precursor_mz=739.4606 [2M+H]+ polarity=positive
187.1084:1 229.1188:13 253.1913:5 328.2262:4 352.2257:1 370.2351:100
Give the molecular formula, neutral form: C18H31N3O5. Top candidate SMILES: CC(=O)N(CC(=O)O)CC1CN(CC(=O)NC2CCC(C)CC2)CCO1. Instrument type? Bruker timsTOF Pro 2. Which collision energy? 20/40/60 eV combined. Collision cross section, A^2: 262.2.
